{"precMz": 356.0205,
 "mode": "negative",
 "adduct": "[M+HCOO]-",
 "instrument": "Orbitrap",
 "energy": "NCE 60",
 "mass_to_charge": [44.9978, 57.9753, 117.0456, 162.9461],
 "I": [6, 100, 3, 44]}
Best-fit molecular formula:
C12H13N3OS3
PRECURSOR_FORMULA:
C13H14N3O3S3-
Which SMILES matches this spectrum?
CSc1nsc(SCCC(=O)Nc2ccccc2)n1
